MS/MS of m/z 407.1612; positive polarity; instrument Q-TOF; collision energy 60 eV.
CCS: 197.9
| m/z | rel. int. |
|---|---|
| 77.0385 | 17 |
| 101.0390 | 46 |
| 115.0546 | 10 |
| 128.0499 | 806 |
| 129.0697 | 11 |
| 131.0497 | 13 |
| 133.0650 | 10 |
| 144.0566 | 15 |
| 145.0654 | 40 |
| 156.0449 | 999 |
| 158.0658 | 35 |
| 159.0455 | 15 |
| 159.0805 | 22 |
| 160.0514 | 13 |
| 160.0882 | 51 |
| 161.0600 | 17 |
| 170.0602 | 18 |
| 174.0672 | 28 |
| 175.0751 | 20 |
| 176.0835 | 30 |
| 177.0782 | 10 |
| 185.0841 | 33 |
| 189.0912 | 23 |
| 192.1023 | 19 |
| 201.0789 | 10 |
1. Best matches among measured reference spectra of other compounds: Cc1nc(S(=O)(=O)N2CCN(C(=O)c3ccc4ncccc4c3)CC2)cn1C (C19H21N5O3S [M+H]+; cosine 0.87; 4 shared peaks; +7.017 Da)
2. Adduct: [M+H]+
3. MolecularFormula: C23H22N2O5
4. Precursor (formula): C23H23N2O5+
5. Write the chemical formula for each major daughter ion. 185.0841 C12H11NO+; 176.0835 C11H12O2+; 160.0882 C11H12O+; 156.0449 C10H6NO+; 145.0654 C10H9O+; 128.0499 C9H6N+; 101.0390 C8H5+
6. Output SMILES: COc1cc2c(cc1OC)C(CC(=O)O)N(C(=O)c1cccc3cccnc13)CC2
